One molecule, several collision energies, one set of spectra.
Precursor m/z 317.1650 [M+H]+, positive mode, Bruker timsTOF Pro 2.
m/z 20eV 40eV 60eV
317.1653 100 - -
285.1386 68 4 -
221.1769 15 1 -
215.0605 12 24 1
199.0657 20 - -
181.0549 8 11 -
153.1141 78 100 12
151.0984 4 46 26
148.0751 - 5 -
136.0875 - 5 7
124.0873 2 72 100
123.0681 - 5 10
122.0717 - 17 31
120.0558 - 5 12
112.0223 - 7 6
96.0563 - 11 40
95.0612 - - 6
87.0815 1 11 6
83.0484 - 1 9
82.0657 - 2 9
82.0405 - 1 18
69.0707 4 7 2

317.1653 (C13H25N4O3S+) rules the low-energy spectrum, and 124.0873 (C6H10N3+) rules the high-energy one.
fragments: 285.1386 C12H21N4O2S+; 215.0605 C7H11N4O2S+; 199.0657 C7H11N4OS+; 181.0549 C7H9N4S+; 153.1141 C7H13N4+; 151.0984 C7H11N4+; 124.0873 C6H10N3+; 123.0681 C5H7N4+
formula: C13H24N4O3S
smiles: COC(CS(=O)(=O)N1CCCC(c2nnc[nH]2)C1)C(C)C
